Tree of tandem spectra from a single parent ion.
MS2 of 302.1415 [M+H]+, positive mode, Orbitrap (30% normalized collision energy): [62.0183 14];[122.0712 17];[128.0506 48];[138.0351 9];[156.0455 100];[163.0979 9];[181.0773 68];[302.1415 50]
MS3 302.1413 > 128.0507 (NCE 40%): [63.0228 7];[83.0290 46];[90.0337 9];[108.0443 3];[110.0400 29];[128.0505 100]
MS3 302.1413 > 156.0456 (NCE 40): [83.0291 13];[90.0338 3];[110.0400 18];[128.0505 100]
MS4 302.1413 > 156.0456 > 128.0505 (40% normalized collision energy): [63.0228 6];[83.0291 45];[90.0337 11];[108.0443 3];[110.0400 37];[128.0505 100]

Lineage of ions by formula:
C15H17FN5O+ -(C5H11FN4)-> C10H6NO+ -(CO)-> C9H6N+
Elemental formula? C15H16FN5O
Structure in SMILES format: Cc1cc(F)cnc1C(=O)N1CCN(c2ncccn2)CC1
